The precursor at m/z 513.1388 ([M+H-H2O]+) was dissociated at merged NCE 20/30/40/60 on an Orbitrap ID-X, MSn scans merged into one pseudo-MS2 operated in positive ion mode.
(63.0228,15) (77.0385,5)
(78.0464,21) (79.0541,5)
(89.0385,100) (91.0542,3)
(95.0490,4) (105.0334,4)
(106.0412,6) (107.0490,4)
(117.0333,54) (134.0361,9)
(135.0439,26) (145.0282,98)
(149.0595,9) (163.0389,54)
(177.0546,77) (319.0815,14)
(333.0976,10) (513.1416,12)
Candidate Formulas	C26H26O12 (-0.6 ppm), C14H28F5N8O2PS2 (-2.6 ppm), C20H36ClN2O6PS2 (-3.8 ppm), C31H25ClF2N2S (+4.9 ppm); 299 CHNOPSFCl formulas within 5 ppm
Formula	C26H26O12
Fragments	177.0546 C10H9O3+; 163.0389 C9H7O3+; 145.0282 C9H5O2+; 117.0333 C8H5O+; 89.0385 C7H5+
Np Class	Shikimates and Phenylpropanoids; Phenylpropanoids (C6-C3)
Smiles	COc1cc(C=CC(=O)OC2CC(O)(C(=O)O)CC(O)C2OC(=O)C=Cc2ccc(O)c(O)c2)ccc1O
Name	4-Caffeoyl-5-feruloylquinic acid
